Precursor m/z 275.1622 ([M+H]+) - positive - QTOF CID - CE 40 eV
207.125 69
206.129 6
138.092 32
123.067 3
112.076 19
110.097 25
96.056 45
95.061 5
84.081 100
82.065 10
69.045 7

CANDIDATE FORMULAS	C15H21F3O (+1.7 ppm), C13H18N6O (+2.6 ppm), C13H26N2S2 (+4.3 ppm); 15 CHNOPSFCl formulas within 10 ppm
FORMULA	C13H18N6O
SMILES	CC(C(=O)N1CCCC1Cn1cccn1)n1cncn1
